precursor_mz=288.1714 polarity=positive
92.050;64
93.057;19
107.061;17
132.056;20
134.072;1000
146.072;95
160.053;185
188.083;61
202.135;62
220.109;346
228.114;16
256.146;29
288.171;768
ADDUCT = [M+H]+
CANDIDATE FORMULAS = C9H21N9S (+0.2 ppm), C13H22FN3O3 (-1.4 ppm), C16H21N3O2 (+2.6 ppm); 14 CHNOPSFCl formulas within 10 ppm
FORMULA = C16H21N3O2
FRAGMENTS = 220.109 C11H14N3O2+, 146.072 C8H8N3+, 134.072 C7H8N3+
GROUPS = amide; methoxy; benzene ring; imidazole
SMILES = COCCC(=O)Nc1nc2ccccc2n1C1CCCC1
INSTRUMENT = Bruker timsTOF Pro 2
COLLISION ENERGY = 20/40/60 eV combined
CCS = 164.6
